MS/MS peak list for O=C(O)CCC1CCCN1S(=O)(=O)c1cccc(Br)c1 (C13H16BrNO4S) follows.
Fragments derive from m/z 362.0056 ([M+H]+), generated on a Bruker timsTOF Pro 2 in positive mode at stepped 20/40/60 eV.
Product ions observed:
343.9960  71 = C13H15BrNO3S+; 218.9114  22 = C6H4BrO2S+; 182.9556  10; 172.9603  2; 154.9494  100 = C6H4Br+; 124.0765  4 = C7H10NO+; 109.0652  6 = C7H9O+; 81.0705  5 = C6H9+; 76.0311  6 = C6H4+; 75.0237  3 = C6H3+
CCS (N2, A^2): 166.2
